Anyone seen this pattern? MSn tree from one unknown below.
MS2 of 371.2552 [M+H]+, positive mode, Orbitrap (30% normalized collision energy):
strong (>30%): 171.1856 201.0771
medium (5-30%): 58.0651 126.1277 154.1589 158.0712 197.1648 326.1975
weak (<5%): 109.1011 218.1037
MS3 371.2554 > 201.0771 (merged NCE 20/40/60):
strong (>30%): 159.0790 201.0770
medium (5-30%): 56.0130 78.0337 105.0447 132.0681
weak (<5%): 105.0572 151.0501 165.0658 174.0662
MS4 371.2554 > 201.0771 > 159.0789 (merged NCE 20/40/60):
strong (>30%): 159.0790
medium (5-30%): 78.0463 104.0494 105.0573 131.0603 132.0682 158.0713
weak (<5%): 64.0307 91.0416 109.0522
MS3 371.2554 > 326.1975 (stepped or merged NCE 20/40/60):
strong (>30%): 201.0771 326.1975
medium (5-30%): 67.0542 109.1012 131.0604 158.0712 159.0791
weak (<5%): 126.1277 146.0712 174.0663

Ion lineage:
C20H31N6O+ -(C10H22N2)-> C10H9N4O+ -(CNO)-> C9H9N3+
C20H31N6O+ -(C2H7N)-> C18H24N5O+
Q: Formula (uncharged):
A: C20H30N6O
Q: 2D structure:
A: C(CNC(=O)NCc1ccc(-n2ccnc2)nc1)(C1CCCCC1)N(C)C
